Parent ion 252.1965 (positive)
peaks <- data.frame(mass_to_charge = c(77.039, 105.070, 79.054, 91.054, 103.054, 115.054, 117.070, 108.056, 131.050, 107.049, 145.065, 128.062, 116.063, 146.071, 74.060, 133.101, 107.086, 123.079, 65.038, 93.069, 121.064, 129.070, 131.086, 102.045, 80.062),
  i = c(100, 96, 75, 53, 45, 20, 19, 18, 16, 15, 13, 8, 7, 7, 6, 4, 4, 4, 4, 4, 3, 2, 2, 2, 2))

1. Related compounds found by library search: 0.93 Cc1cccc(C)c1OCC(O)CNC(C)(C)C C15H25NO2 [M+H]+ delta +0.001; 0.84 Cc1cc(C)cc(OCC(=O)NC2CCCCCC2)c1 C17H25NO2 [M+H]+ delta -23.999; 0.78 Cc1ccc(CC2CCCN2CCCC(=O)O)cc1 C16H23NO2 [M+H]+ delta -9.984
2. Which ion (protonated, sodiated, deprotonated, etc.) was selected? [M+H]+
3. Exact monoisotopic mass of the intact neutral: 251.1885
4. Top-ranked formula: C15H25NO2
5. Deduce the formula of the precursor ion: C15H26NO2+
6. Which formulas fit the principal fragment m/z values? 117.070 C9H9+; 115.054 C9H7+; 108.056 C7H8O+; 105.070 C8H9+; 103.054 C8H7+; 91.054 C7H7+; 79.054 C6H7+; 77.039 C6H5+
7. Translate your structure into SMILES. c1cc(OCC(O)CNC(C)(C)C)cc(C)c1C
8. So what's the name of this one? 1-(tert-butylamino)-3-(3,4-dimethylphenoxy)propan-2-ol
9. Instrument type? Bruker timsTOF Pro 2
10. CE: 60 eV
11. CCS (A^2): 165.2
